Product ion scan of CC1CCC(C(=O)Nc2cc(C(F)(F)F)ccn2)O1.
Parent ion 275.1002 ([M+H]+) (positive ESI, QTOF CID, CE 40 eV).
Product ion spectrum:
Intense (above 30% of base peak) | 163.0487 [C6H6F3N2+] 215.0435 [C9H6F3N2O+]
Moderate (5-30%) | 85.0655 [C5H9O+] 146.0221 [C6H3F3N+] 164.0413 187.0489 [C8H6F3N2+] 189.0285 [C7H4F3N2O+] 203.0438 [C8H6F3N2O+]
Faint (below 5%) | 173.0326 [C7H4F3N2+] 175.0486 [C7H6F3N2+] 197.0328 [C9H4F3N2+] 227.0435 [C10H6F3N2O+] 228.0509 [C10H7F3N2O+] 229.0952 [C11H12F3N2+] 257.0900 [C12H12F3N2O+]
Collision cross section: 156.7
